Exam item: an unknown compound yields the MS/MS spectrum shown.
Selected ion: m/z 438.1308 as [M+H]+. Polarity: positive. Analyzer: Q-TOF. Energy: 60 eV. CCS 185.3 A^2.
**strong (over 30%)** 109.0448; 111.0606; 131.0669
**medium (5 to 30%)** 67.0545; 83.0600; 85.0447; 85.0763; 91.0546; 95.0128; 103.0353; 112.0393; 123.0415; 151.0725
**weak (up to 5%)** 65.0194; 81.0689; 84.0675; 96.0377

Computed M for [M+H]+: 438.1308 - 1.0073 = 437.1235
Q: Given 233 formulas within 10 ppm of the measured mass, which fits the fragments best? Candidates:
C15H16F5N7O3 +0.1 ppm, 100%
C17H22F3N3O5S +0.7 ppm, 100%
C16H20F4N5O3P -1.1 ppm, 100%
The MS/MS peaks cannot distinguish C17H22F3N3O5S from C15H16F5N7O3. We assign C17H22F3N3O5S (+0.7 ppm error, RDBE 7).
Fragment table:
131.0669 C7H9F2+, loss of C10H14FN3O5S
112.0393 C5H6NO2+, loss of C12H17F3N2O3S
111.0606 C7H8F+, loss of C10H15F2N3O5S
109.0448 C7H6F+, loss of C10H17F2N3O5S
95.0128 C5H3O2+, loss of C12H20F3N3O3S
91.0546 C7H7+, loss of C10H16F3N3O5S
85.0763 C4H9N2+, loss of C13H14F3NO5S
It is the C17H22F3N3O5S compound drawn as NC(=O)c1ccc(S(=O)(=O)N2CCN(C(=O)C3CCCC(C(F)(F)F)C3)CC2)o1.
